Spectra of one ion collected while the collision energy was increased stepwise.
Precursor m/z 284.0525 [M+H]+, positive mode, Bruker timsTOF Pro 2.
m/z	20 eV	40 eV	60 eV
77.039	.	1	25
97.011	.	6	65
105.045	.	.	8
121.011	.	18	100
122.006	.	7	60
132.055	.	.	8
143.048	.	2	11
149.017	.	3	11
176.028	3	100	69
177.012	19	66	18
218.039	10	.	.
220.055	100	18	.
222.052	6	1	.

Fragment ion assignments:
220.055 C10H10N3OS+, 218.039 C10H8N3OS+, 177.012 C8H5N2OS+, 176.028 C8H6N3S+, 149.017 C7H5N2S+
Determine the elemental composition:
C11H13N3O2S2
Resolved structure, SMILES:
CS(=O)CCNC(=O)c1cc(-c2cccs2)n[nH]1
